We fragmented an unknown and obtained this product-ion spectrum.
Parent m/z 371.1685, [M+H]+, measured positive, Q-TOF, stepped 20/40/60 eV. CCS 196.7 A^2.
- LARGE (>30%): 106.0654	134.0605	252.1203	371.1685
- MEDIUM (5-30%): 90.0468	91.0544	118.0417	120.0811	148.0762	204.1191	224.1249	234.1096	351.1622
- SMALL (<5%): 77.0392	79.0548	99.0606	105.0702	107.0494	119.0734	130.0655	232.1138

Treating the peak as [M+H]+ leaves a neutral of 371.1685 - 1.0073 = 370.1612 Da.
Accurate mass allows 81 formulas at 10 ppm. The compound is C20H20F2N4O (+1.9 ppm, 12 rings plus double bonds).
Sub-formulas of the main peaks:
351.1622 C20H20FN4O+, loss of hydrogen fluoride (FH)
252.1203 C14H16F2NO+, loss of C6H5N3
234.1096 C14H14F2N+, loss of C6H7N3O
224.1249 C13H16F2N+, loss of C7H5N3O
148.0762 C9H10NO+, loss of C11H11F2N3
134.0605 C8H8NO+, loss of C12H13F2N3
120.0811 C8H10N+, loss of C12H11F2N3O
106.0654 C7H8N+, loss of C13H13F2N3O
91.0544 C7H7+, loss of C13H14F2N4O; benzyl/tropylium
Final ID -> O=C(NCC1CCC(F)(F)C1)c1ccc(Cn2nnc3ccccc32)cc1 | C20H20F2N4O
